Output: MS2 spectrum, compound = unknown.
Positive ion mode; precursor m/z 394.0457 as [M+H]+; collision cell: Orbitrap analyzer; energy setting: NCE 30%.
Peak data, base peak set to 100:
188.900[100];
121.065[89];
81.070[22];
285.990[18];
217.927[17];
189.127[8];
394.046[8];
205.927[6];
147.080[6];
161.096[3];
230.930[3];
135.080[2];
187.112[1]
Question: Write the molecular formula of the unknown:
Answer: C18H20BrNO2S
Question: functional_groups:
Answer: amide; methoxy; benzene ring; thiophene; aryl bromide
Question: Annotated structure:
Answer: COc1ccc(C2CCCCN(C(=O)c3cc(Br)cs3)C2)cc1
